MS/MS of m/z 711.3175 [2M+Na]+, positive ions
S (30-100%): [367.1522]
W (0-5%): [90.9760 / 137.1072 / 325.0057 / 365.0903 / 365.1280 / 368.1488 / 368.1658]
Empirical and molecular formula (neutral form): C21H20N4O
Note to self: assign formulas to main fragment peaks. 367.1522 C21H20N4NaO+
Total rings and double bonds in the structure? 14
Does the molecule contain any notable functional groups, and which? amide; benzene ring
Annotation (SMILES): O=C(NCC1CC12CCc1ccccc12)c1cccc(-n2cncn2)c1
Instrument: Bruker timsTOF Pro 2
CE: 40 eV
CCS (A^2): 246.4
